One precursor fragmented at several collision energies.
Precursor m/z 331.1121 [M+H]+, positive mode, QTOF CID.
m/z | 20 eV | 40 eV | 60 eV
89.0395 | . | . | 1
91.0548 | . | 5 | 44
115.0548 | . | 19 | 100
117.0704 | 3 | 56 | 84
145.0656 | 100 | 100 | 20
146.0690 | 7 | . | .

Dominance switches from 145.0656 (C10H9O+) to 115.0548 (C9H7+) across the collision energy range.
Question: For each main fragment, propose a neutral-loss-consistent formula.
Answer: 145.0656 C10H9O+, 117.0704 C9H9+, 115.0548 C9H7+, 91.0548 C7H7+
Question: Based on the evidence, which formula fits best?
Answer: C17H18N2O3S
Question: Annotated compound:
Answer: N-(2-methanesulfonamidophenyl)-2,3-dihydro-1H-indene-4-carboxamide
Question: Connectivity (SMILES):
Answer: CS(=O)(=O)Nc1ccccc1NC(=O)c1cccc2c1CCC2
